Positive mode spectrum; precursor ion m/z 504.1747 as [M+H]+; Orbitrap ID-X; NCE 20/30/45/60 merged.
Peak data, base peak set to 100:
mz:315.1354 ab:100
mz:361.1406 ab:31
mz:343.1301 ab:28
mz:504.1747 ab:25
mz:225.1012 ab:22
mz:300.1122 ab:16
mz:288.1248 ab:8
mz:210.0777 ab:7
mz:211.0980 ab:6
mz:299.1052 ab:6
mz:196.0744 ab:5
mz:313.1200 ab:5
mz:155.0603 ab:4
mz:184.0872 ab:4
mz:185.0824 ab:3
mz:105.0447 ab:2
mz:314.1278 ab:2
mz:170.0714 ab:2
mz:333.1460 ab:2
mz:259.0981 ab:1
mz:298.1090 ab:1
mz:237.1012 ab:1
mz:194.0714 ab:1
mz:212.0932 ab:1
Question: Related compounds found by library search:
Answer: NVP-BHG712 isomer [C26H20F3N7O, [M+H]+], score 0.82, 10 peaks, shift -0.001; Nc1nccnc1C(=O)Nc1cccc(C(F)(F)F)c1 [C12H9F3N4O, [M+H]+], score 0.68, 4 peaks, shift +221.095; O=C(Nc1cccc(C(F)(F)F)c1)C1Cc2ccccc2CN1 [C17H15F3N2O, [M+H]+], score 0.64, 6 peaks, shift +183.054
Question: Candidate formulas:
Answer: C26H20F3N7O (-1.4 ppm), C30H30ClNO2S (-2.3 ppm), C22H28ClF6NO3 (+2.5 ppm); 181 CHNOPSFCl formulas within 5 ppm
Question: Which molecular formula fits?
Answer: C26H20F3N7O
Question: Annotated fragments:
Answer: 343.1301 C19H15N6O+; 225.1012 C14H13N2O+; 210.0777 C11H8N5+
Question: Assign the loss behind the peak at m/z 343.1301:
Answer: C7H6F3N
Question: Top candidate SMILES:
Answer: Cc1ccc(C(=O)Nc2cccc(C(F)(F)F)c2)cc1Nc1nc(-c2cccnc2)nc2c1cnn2C
Question: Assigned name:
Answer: NVP-BHG712
